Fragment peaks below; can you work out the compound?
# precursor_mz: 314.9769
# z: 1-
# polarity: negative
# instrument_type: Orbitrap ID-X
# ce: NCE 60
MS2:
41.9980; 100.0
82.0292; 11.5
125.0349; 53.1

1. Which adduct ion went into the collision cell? [M-H]-
2. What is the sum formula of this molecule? C12H10Cl2N2O2S
3. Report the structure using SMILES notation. S(Cc1cc(=O)[nH]c(=O)[nH]1)Cc1ccc(Cl)cc1Cl
